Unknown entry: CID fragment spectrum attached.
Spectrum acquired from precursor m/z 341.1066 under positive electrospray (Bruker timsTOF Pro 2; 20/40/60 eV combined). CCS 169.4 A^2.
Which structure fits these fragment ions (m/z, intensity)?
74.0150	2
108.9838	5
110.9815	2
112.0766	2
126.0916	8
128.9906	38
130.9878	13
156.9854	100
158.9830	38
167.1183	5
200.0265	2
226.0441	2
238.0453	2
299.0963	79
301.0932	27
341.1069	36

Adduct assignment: [M+H]+. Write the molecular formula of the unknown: C16H18ClFN2O3. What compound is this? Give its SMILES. CC(=O)N1CCOC2CCN(C(=O)c3cccc(F)c3Cl)CC21. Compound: 1-[6-(2-chloro-3-fluorobenzoyl)-octahydro-2H-pyrido[4,3-b][1,4]oxazin-4-yl]ethan-1-one.
